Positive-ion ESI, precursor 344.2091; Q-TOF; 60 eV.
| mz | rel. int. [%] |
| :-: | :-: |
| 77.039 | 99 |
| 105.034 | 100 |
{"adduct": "[M+H]+", "formula": "C18H25N5O2", "precursor_ion": "C18H26N5O2+", "fragments": "105.034 C7H5O+, 77.039 C6H5+", "smiles": "CN(Cc1nnn(CC(O)C2CCCCC2)n1)C(=O)c1ccccc1"}
